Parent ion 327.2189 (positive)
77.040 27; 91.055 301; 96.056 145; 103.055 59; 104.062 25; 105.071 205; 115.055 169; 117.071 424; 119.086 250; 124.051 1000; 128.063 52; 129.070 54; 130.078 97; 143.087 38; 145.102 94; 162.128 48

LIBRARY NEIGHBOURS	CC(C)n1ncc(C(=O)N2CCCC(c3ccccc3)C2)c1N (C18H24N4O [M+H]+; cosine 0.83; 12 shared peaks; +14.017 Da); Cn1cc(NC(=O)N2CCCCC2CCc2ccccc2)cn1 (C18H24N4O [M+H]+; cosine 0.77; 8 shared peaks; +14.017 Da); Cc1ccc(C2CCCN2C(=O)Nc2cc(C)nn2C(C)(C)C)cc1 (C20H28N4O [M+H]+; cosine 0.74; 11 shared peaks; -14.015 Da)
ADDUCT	[M+H]+
FORMULA	C19H26N4O
PRECURSOR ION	C19H27N4O+
DIAGNOSTIC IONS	91.055 = benzyl/tropylium
NAME	N-[5-methyl-1-(propan-2-yl)-1H-pyrazol-3-yl]-1,2,3,4,5,6-hexahydro-3-benzazocine-3-carboxamide
SMILES	Cc1cc(NC(=O)N2CCCc3ccccc3CC2)nn1C(C)C
INSTRUMENT	Bruker timsTOF Pro 2
COLLISION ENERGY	60 eV
CCS	178.0
